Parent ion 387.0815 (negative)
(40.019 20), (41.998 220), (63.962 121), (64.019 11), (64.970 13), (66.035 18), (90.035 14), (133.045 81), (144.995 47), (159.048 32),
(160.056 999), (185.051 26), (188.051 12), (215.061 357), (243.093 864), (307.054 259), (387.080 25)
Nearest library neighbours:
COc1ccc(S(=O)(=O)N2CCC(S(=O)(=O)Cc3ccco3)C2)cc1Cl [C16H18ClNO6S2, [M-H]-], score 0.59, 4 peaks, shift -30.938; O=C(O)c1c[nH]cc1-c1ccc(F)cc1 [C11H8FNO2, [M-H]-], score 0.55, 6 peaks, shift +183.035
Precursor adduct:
[M-H]-
Empirical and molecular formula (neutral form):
C19H17FN2O4S
Fragment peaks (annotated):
307.054 C17H11N2O2S-, 160.056 C10H7FN-, 159.048 C7H11O2S-, 63.962 O2S-, 41.998 CNO-
Which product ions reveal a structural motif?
41.998 = cyanate
Total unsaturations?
12
Structure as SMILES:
O=C(c1cc(-c2ccc(F)cc2)c[nH]1)N1CC(S(=O)(=O)Cc2ccco2)C1
Instrument:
Orbitrap ID-X, MSn scans merged into one pseudo-MS2
CE:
stepped or merged NCE 20/30/40/60
